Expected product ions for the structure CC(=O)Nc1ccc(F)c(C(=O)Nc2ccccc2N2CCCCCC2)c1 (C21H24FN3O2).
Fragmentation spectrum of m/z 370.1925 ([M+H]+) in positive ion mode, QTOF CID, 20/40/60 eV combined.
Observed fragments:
83.0294, 11 | 110.0404, 23 <C6H5FN+> | 111.0243, 9 | 119.0604, 3 <C7H7N2+> | 138.0355, 8 <C7H5FNO+> | 139.0195, 4 | 145.0765, 3 <C9H9N2+> | 152.0509, 8 <C8H7FNO+> | 157.0763, 6 <C10H9N2+> | 158.0840, 9 <C10H10N2+> | 180.0460, 90 <C9H7FNO2+> | 185.1077, 5 <C12H13N2+> | 186.1143, 4 <C12H14N2+> | 187.1230, 5 <C12H15N2+> | 189.1392, 14 | 370.1933, 100 <C21H25FN3O2+>
Ion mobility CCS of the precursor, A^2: 187.3
